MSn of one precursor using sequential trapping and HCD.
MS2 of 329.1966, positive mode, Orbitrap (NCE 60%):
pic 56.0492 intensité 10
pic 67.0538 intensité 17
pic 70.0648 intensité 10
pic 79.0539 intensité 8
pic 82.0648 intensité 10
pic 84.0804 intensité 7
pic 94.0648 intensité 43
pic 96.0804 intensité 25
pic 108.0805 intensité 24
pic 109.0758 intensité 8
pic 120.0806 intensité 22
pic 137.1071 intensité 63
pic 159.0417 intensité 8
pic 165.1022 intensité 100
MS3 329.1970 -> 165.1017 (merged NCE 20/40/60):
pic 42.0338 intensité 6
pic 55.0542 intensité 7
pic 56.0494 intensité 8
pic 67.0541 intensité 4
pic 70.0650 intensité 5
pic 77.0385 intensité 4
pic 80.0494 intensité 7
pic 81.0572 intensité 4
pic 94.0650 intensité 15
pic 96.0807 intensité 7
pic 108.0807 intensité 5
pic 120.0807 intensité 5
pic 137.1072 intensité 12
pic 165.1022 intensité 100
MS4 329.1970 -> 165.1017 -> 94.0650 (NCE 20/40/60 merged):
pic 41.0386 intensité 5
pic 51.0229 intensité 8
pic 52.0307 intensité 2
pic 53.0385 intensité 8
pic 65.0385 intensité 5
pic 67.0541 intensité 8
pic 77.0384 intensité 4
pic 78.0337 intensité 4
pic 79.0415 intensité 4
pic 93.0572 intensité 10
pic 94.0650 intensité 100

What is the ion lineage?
C18H25N4O2+ -(C9H12N2O)-> C9H13N2O+ -(C3H5NO)-> C6H8N+
Q: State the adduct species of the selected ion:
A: [M+H]+
Q: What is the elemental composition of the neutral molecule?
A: C18H24N4O2
Q: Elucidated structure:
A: C1CC(c2noc(N)c2C)CCN1C(=O)NCCc1ccccc1
Q: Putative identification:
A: 4-(5-AMINO-4-METHYL-1,2-OXAZOL-3-YL)-N-(2-PHENYLETHYL)PIPERIDINE-1-CARBOXAMIDE
